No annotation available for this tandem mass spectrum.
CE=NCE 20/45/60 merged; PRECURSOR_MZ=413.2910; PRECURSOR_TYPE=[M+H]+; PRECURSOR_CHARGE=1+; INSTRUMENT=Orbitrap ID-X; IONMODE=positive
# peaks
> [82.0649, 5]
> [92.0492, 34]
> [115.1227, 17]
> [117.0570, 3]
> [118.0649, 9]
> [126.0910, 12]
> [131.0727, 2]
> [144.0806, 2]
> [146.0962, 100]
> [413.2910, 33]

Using [M+H]+, the arithmetic 413.2910 - 1.0073 gives 412.2837 Da for M.
5 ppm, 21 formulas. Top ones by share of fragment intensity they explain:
C24H36N4O2 -0.2 ppm, 100%
C21H37FN4O3 -3.0 ppm, 99%
C17H33FN10O +3.5 ppm, 100%
Rather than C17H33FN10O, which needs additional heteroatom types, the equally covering C24H36N4O2 is selected (-0.2 ppm, RDBE 9).
Subformula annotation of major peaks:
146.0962 C10H12N+, loss of C14H25N3O2
126.0910 C7H12NO+, loss of C17H25N3O
118.0649 C8H8N+, loss of C16H29N3O2
115.1227 C6H15N2+, loss of C18H22N2O2
92.0492 C6H6N+, loss of C18H31N3O2
82.0649 C5H8N+, loss of C19H29N3O2
Matched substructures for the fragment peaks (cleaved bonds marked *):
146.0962 *C1(c2cccnc2)CCCC1
115.1227 *N1CCN(CC)CC1
82.0649 *C1CCN(*)CC1
Identified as CCN1CCN(C(=O)CC2CCN(C(=O)C3(c4cccnc4)CCCC3)CC2)CC1 (molecular formula C24H36N4O2).
